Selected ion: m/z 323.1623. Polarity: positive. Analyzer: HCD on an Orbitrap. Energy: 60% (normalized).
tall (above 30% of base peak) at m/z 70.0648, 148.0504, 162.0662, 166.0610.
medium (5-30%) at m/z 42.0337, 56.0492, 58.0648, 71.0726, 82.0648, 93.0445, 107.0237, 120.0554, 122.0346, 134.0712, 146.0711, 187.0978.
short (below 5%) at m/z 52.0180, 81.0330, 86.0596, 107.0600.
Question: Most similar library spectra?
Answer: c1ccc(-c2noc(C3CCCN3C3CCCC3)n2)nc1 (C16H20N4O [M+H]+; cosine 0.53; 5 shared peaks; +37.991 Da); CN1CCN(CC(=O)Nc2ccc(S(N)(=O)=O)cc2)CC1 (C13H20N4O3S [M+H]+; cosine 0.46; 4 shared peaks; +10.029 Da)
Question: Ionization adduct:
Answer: [M+H]+
Question: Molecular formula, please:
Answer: C17H18N6O
Question: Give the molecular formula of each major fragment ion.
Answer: 146.0711 C8H8N3+, 120.0554 C6H6N3+, 82.0648 C5H8N+, 71.0726 C4H9N+, 70.0648 C4H8N+, 58.0648 C3H8N+, 56.0492 C3H6N+, 42.0337 C2H4N+
Question: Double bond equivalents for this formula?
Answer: 12
Question: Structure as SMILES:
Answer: CN1CCN(c2ncncc2-c2nc(-c3ccccc3)no2)CC1
